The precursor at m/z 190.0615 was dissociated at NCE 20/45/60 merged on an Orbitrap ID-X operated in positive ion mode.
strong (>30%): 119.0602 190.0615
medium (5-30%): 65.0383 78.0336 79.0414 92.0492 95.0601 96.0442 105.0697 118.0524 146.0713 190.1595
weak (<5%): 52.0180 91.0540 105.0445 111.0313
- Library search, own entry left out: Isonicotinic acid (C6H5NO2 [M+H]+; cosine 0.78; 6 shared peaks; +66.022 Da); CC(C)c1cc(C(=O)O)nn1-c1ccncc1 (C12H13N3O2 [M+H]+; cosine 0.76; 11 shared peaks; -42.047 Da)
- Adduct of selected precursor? [M+H]+
- Top-ranked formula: C9H7N3O2
- Top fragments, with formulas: 146.0713 C8H8N3+; 79.0414 C5H5N+; 78.0336 C5H4N+
- Number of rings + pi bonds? 8
- Does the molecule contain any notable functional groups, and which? carboxylic acid, pyridine, pyrazole
- SMILES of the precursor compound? O=C(O)c1ccn(-c2ccncc2)n1
